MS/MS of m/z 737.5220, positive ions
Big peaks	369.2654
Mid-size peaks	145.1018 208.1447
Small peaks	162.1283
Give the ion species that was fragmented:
[2M+H]+
What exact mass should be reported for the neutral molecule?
368.2576
Candidate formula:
C22H32N4O
Enter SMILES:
Cc1ccc(CC2CN(C(=O)Nc3cnn(CC(C)C)c3C(C)C)C2)cc1
Instrument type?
Bruker timsTOF Pro 2
CE:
20/40/60 eV combined
Collision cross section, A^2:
290.9
